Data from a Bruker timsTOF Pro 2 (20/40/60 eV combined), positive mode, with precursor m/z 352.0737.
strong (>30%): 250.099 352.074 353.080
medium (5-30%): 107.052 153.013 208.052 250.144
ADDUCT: [M+Na]+
FORMULA: C15H20ClNO3S
SMILES: Cc1ccc(C(=O)N(C(C)CS(C)(=O)=O)C2CC2)c(Cl)c1
NAME: 2-chloro-N-cyclopropyl-N-(1-methanesulfonylpropan-2-yl)-4-methylbenzamide
